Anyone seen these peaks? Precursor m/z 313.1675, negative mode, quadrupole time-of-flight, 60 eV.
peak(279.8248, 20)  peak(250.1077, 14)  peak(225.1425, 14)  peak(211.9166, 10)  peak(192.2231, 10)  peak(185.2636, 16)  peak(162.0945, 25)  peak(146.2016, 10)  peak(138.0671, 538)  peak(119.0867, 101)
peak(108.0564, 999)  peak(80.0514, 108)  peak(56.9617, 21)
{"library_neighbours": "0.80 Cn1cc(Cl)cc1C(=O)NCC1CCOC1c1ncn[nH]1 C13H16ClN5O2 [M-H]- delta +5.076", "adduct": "[M-H]-", "formula": "C17H22N4O2", "fragments": "138.0671 C6H8N3O-; 119.0867 C9H11-; 108.0564 C5H6N3-", "smiles": "CC(C)c1ccc(C(=O)NCc2nnc(C3CCOC3)[nH]2)cc1", "name": "N-{[5-(oxolan-3-yl)-4H-1,2,4-triazol-3-yl]methyl}-4-(propan-2-yl)benzamide"}
